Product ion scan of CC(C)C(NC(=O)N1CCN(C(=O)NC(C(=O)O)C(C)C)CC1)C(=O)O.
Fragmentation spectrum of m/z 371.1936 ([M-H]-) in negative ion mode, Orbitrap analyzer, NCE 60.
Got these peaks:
41.9979:1.00 CNO-
52.0186:0.04 C3H2N-
66.0342:0.02
68.0498:0.04
99.0442:0.27
116.0708:0.06
142.0497:0.63
